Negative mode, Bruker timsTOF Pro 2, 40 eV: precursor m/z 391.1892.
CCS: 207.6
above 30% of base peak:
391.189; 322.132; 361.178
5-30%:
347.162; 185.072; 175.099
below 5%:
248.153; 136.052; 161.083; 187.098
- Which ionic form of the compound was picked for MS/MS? [M-H]-
- Candidate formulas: C18H33O7P (+0.2 ppm), C13H26ClFN10O (+0.3 ppm), C21H24N6O2 (+1.0 ppm), C20H29ClN4O2 (-3.6 ppm), C23H30F2OS (-5.3 ppm); 86 CHNOPSFCl formulas within 10 ppm
- Determine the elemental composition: C21H24N6O2
- The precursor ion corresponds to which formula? C21H23N6O2-
- Anyone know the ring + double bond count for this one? 13
- Write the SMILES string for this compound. O=C(c1ccc2cc[nH]c2c1)N1CCN(c2cc(N3CCOCC3)ncn2)CC1
